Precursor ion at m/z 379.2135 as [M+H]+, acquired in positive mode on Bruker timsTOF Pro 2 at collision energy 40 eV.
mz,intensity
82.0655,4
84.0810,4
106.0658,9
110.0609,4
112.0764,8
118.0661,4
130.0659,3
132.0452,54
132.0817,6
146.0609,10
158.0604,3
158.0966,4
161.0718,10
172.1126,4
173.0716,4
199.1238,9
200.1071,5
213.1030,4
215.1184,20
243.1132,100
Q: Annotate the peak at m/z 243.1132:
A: C14H15N2O2+
Q: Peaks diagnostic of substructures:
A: 84.0810 = tetrahydropyridinium (piperidine type)
Q: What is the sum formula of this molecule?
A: C22H26N4O2
Q: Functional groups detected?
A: amide; aniline nitrogen; urea; benzene ring; piperidine
Q: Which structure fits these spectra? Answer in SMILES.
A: NC(=O)N1CCC(C(=O)Nc2ccccc2CN2CCc3ccccc32)CC1
